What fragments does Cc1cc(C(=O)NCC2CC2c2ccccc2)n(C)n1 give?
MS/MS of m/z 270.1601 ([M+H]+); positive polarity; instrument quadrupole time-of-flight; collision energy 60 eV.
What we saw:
**Strong (> 30 %)** 91.0548 115.0551
**Medium (5–30 %)** 81.0455 97.0771 116.0627 127.0552 128.0633 129.0703
**Weak (≤ 5 %)** 77.0393 95.0604 103.0549 108.0567 109.0766 123.0555 131.0875
